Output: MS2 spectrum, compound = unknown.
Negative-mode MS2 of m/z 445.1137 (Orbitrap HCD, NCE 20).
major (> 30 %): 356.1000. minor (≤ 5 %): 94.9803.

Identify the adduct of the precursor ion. [M+HCOO]-
Which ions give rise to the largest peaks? 356.1000 C19H13F3N3O-
The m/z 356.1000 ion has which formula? C19H13F3N3O-
What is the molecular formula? C20H15F3N4O2
SMILES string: CC(=O)C1=C(C)N(c2cccc(C(F)(F)F)c2)C(=O)NC1c1ccc(C#N)nc1
